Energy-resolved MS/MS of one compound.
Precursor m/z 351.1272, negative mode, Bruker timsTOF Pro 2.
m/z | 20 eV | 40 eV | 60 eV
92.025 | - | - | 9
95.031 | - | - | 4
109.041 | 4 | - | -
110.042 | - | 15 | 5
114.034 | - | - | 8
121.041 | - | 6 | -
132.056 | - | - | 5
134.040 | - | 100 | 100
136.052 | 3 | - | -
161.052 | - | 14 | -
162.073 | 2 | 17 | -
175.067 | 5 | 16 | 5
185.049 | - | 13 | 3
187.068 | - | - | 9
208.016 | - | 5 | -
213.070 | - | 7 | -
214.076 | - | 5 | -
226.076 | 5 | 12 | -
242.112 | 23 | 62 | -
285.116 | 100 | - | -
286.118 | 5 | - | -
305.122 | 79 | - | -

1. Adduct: [M+HCOO]-
2. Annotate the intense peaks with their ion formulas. 305.122 C15H15F2N4O-, 285.116 C15H14FN4O-, 175.067 C10H8FN2-, 161.052 C9H6FN2-
3. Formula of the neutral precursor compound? C15H16F2N4O
4. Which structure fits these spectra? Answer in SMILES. NC(=O)C1CC(F)CN1Cc1ccnn1-c1ccc(F)cc1
